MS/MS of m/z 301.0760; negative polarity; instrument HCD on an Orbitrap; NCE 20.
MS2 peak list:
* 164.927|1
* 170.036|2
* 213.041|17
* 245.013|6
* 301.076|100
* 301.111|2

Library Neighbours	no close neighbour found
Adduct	[M-H]-
Formula	C14H14N4O2S
Rdbe	10
Smiles	CCCCSc1nc(=O)c2nc3ccccc3c(=O)n2[nH]1
